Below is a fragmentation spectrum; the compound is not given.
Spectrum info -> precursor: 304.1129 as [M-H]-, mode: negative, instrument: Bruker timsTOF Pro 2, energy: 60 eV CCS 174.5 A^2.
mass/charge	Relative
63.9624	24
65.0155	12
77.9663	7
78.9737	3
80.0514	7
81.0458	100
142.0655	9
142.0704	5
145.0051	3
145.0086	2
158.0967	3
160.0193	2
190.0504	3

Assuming [M-H]-, subtracting the adduct gives 304.1129 + 1.0073 = 305.1202 Da for the neutral.
Of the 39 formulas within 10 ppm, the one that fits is C15H19N3O2S (+1.2 ppm, RDBE 8).
Fragment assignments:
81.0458 C4H5N2-, loss of C11H13NO2S
77.9663 NO2S-, loss of C15H18N2
65.0155 C3HN2-, loss of C12H17NO2S
63.9624 O2S-, loss of C15H18N3
Substructures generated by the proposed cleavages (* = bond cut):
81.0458 *c1cnn(C)c1
77.9663 *NS(*)(=O)=O
65.0155 *c1cnn(*)c1
Final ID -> Cn1cc(S(=O)(=O)NC2CC(C)(C)c3ccccc32)cn1 | C15H19N3O2S
